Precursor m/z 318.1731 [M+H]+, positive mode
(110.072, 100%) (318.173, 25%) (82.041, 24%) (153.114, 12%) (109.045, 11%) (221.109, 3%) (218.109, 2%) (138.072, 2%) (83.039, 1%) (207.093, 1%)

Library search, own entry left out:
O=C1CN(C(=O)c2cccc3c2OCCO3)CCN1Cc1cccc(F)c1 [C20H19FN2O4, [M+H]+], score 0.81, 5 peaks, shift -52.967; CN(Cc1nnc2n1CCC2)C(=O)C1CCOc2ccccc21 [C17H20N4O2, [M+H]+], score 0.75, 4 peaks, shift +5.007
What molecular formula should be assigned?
C16H20FN5O
State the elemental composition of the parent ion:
C16H21FN5O+
Any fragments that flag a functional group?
109.045 = fluorobenzyl
Please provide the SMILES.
CCn1ncc(CNC2CCN(Cc3ccc(F)cc3)C2=O)n1
MS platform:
Bruker timsTOF Pro 2
Which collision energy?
20/40/60 eV combined
CCS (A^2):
175.8
